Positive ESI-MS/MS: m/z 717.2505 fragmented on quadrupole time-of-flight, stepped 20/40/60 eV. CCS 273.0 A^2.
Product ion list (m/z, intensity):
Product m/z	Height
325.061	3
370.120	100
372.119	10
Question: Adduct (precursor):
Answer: [2M+Na]+
Question: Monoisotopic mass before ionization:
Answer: 347.1304
Question: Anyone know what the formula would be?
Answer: C17H21N3O3S
Question: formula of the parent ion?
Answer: C34H42N6NaO6S2+
